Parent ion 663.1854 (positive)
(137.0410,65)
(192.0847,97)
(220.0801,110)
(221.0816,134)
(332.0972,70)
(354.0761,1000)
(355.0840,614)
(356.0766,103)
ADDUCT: [2M+H]+
FORMULA: C17H17NO4S
SMILES: CN1CCC(Sc2cccc(COC(=O)c3ccco3)c2)C1=O
NAME: {3-[(1-methyl-2-oxopyrrolidin-3-yl)sulfanyl]phenyl}methyl furan-2-carboxylate
INSTRUMENT: Bruker timsTOF Pro 2
COLLISION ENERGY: 40 eV
CCS: 236.1
